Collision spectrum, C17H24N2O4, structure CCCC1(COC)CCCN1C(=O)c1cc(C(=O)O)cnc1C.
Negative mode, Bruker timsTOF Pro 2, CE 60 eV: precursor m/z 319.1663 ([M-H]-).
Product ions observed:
90.0351 17
91.0432 82
92.0506 100
106.0661 14
117.0434 21
117.0486 38
145.0428 17
161.0737 18
CCS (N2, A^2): 185.2
